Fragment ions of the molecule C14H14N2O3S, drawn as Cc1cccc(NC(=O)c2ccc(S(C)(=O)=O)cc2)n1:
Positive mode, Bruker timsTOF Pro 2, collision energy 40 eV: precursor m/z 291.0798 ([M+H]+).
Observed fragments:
92.050 999 C6H6N+
121.029 978
183.012 496 C8H7O3S+
93.034 161
65.039 94
110.061 69
120.021 60
212.094 48 C13H12N2O+
194.084 43 C13H10N2+
155.017 35 C7H7O2S+
185.008 35
94.066 34 C6H8N+
104.026 32 C7H4O+
273.071 30 C14H13N2O2S+
CCS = 171.5
